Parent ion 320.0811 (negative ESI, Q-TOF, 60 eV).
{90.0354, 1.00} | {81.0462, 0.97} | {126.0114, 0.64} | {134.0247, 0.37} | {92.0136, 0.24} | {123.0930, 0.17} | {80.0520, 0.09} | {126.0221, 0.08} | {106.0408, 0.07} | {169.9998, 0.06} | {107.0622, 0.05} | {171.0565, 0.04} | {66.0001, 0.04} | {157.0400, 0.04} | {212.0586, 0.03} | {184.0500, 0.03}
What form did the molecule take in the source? [M-H]-
What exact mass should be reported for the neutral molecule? 321.0880
Which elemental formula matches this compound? C15H16ClN3O3
Calculate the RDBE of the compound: 9
Can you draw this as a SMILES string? OC(=O)c1ccc(NC(=O)c2cnn(C(C)C)c2C)cc1Cl
